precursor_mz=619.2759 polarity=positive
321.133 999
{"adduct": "[2M+Na]+", "formula": "C16H18N4O2", "rdbe": "10", "instrument": "Bruker timsTOF Pro 2", "collision_energy": "20 eV", "ccs": "246.9"}
